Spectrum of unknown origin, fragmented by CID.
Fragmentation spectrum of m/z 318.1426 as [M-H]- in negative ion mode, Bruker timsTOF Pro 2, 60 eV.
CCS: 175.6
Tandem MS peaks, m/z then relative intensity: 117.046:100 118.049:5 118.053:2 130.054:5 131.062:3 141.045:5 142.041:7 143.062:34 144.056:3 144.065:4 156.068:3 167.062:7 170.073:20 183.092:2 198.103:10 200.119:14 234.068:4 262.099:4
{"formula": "C17H19F2N3O", "smiles": "CC1C(C(=O)N2CCCCC2c2nc3ccccc3[nH]2)C1(F)F"}
